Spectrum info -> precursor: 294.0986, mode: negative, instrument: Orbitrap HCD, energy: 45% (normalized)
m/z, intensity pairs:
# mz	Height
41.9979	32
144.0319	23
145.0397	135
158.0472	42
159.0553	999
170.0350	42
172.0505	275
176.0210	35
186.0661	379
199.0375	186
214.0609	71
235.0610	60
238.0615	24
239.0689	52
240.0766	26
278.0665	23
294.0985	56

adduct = [M-H]-
neutral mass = 295.1069
fragments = 186.0661 C10H8N3O-; 172.0505 C9H6N3O-; 159.0553 C9H7N2O-
diagnostic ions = 41.9979 = cyanate
formula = C15H13N5O2
smiles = CN(Cc1nc(=O)c2ccccc2[nH]1)C(=O)c1cnccn1
name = N-methyl-N-[(4-oxo-3,4-dihydroquinazolin-2-yl)methyl]pyrazine-2-carboxamide
